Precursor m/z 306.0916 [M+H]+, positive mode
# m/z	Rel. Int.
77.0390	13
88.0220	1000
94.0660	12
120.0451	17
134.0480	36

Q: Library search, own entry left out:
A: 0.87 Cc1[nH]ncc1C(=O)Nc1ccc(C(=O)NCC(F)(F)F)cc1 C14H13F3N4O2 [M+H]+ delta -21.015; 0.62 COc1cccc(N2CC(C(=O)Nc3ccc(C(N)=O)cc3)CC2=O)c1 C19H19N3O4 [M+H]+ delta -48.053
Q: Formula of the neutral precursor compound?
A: C14H15N3O3S
Q: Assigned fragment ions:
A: 134.0480 C7H6N2O+; 88.0220 C3H6NS+
Q: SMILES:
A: COc1ccccc1-c1noc(C2CSCN2C(C)=O)n1
Q: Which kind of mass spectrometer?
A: Bruker timsTOF Pro 2
Q: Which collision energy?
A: 60 eV
